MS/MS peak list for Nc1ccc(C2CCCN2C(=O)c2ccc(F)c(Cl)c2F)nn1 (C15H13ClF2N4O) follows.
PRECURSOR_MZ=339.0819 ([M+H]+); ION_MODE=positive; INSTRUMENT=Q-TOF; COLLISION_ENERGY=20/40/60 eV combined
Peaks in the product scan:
High (30-100%): 148.087 [C8H10N3+] / 339.082 [C15H14ClF2N4O+] / 133.064
Mid (5-30%): 131.061 [C8H7N2+] / 146.072 [C8H8N3+] / 174.977 [C7H2ClF2O+] / 121.076 [C7H9N2+]
Low (0-5%): 104.050 [C7H6N+] / 146.981 [C6H2ClF2+] / 94.065 / 77.038 [C6H5+] / 106.052 [C6H6N2+] / 80.049 [C5H6N+] / 106.066
